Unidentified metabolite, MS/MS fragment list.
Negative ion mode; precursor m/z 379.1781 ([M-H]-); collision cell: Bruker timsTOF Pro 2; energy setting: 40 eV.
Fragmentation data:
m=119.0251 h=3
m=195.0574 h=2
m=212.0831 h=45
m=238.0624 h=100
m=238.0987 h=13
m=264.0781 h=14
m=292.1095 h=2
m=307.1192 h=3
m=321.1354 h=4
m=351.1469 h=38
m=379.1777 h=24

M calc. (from [M-H]-): 379.1781 + 1.0073 = 380.1854 Da
Exam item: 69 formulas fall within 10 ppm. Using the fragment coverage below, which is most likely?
C14H24N10OS -0.4 ppm, 99%
C21H24N4O3 +1.4 ppm, 100%
C11H22F2N10O3 +2.5 ppm, 99%
C17H28F3N2O2P +3.5 ppm, 100%
C16H25ClN8O +3.7 ppm, 93%
Tied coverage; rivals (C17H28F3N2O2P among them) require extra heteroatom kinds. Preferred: C21H24N4O3, +1.4 ppm, RDBE 12.
Can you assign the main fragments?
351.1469 C19H19N4O3-, loss of ethylene (C2H4)
321.1354 C18H17N4O2-, loss of C3H6O
264.0781 C15H10N3O2-, loss of C6H13NO
238.0987 C14H12N3O-, loss of C7H11NO2
238.0624 C13H8N3O2-, loss of C8H15NO
212.0831 C12H10N3O-, loss of C9H13NO2
119.0251 C6H3N2O-, loss of C15H20N2O2
Each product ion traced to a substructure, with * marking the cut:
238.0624 *C(=O)Nc1cccc(C(=O)Nc2ccccn2)c1
212.0831 *Nc1cccc(C(=O)Nc2ccccn2)c1
119.0251 *C(=O)Nc1ccccn1
We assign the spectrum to 3-[1-(morpholin-4-yl)cyclobutaneamido]-N-(pyridin-2-yl)benzamide, formula C21H24N4O3, SMILES O=C(Nc1ccccn1)c1cccc(NC(=O)C2(N3CCOCC3)CCC2)c1.
